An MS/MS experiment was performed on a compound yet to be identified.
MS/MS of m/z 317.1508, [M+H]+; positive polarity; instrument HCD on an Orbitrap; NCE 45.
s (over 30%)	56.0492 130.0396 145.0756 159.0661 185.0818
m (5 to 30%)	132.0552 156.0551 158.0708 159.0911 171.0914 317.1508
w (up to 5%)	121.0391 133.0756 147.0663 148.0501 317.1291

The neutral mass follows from [M+H]+ as 317.1508 - 1.0073 = 316.1435 Da.
Formula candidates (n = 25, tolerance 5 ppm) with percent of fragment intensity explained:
C14H21FN2O5 +0.2 ppm, 38%
C18H16N6 -0.4 ppm, 97%
C15H17FN6O -4.0 ppm, 100%
C7H19ClF2N10 -4.9 ppm, 56%
Candidate C18H16N6 preferred (-0.4 ppm, RDBE 14); candidates such as C15H17FN6O achieve the same coverage only with more heteroatom kinds.
With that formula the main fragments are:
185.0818 C10H9N4+, loss of C8H8N2
171.0914 C11H11N2+, loss of C7H6N4
159.0661 C8H7N4+, loss of C10H10N2
158.0708 C9H8N3+, loss of C9H9N3
145.0756 C9H9N2+, loss of C9H8N4
130.0396 C7H4N3+, loss of C11H13N3
56.0492 C3H6N+, loss of C15H11N5
Bond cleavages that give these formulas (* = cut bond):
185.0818 *C1CN(c2ncnc3ncccc23)C1
171.0914 *CC(C*)n1c(C)nc2ccccc21
145.0756 *C(*)n1c(C)nc2ccccc21
130.0396 *c1ncnc2ncccc12
In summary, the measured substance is Cc1nc2ccccc2n1C1CN(c2ncnc3ncccc23)C1, of composition C18H16N6.
